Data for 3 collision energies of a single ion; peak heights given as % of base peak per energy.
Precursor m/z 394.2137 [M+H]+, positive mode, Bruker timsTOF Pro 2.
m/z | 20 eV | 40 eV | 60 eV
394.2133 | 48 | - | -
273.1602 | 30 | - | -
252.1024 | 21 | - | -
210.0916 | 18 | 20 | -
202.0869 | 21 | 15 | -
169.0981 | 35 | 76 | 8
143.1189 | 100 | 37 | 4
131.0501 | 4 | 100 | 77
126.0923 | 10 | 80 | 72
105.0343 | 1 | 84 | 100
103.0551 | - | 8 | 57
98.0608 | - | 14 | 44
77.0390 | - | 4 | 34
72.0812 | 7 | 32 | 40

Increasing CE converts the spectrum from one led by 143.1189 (C7H15N2O+) to one led by 105.0343 (C7H5O+).
- Formula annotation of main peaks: 273.1602 C16H21N2O2+, 252.1024 C16H14NO2+, 210.0916 C14H12NO+, 202.0869 C12H12NO2+, 169.0981 C8H13N2O2+, 143.1189 C7H15N2O+, 131.0501 C9H7O+, 126.0923 C7H12NO+
- So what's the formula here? C23H27N3O3
- Deduced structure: C(=O)(NC(CC(=O)NCCC(=O)N1CCCC1)c1ccccc1)c1ccccc1
- What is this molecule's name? N-[3-oxo-3-(pyrrolidin-1-yl)propyl]-3-phenyl-3-(phenylformamido)propanamide
